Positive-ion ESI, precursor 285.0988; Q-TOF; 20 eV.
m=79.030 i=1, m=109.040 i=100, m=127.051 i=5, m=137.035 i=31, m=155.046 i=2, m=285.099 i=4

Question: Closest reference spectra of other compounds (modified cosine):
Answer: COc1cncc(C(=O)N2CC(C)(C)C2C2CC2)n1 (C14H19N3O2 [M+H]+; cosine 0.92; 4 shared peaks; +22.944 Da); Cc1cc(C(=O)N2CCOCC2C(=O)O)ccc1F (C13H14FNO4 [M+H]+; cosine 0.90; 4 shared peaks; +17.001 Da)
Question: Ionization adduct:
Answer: [M+H]+
Question: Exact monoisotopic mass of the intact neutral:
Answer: 284.0909
Question: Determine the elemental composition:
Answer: C14H12N4O3
Question: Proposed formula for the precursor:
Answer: C14H13N4O3+
Question: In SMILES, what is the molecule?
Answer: COc1cncc(-c2nc(-c3ccccc3OC)no2)n1
